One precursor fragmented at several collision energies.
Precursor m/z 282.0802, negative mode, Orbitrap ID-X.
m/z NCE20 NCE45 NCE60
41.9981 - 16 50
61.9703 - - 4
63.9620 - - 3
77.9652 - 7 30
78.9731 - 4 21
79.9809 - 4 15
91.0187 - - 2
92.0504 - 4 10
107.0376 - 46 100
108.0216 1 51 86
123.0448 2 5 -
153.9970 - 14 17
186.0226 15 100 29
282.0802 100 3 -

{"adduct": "[M-H]-", "formula": "C13H17NO4S", "smiles": "COc1ccccc1S(=O)(=O)NC(=O)C1CC1(C)C", "name": "(1S)-N-(2-methoxybenzenesulfonyl)-2,2-dimethylcyclopropane-1-carboxamide"}
